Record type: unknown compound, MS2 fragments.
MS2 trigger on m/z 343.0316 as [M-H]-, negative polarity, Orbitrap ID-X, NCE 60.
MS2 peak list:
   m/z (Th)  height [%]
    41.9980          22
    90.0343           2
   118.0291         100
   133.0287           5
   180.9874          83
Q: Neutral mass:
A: 344.0386
Q: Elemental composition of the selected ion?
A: C17H12ClN2O2S-
Q: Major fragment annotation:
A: 118.0291 C7H4NO-; 41.9980 CNO-
Q: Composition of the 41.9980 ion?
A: CNO-
Q: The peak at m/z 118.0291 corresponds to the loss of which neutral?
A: C10H8ClNOS
Q: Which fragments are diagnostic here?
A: 41.9980 = cyanate
Q: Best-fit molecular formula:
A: C17H13ClN2O2S
Q: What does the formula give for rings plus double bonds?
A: 12
Q: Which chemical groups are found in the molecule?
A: amide, phenol, benzene ring, thiophene, aryl chloride
Q: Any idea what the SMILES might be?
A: Cc1ccc2c(Cl)c(C(=O)NN=Cc3cccc(O)c3)sc2c1
